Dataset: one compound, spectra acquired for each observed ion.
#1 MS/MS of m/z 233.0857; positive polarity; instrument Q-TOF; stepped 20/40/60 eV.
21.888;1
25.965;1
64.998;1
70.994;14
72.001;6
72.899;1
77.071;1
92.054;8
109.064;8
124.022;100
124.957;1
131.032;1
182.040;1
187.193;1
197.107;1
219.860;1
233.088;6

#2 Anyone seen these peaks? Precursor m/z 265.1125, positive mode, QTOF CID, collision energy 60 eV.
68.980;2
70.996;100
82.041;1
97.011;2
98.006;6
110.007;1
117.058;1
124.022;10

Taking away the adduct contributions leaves 264.1046 from 233.0857 as [M+H-CH3OH]+; 264.1052 from 265.1125 as [M+H]+.
formula	C12H16N4OS
fragments	from the [M+H-CH3OH]+ precursor, 124.022 C6H6NS+; 109.064 C5H7N3+
smiles	COC(C)c1nc(Cn2cc(C3CC3)nn2)cs1
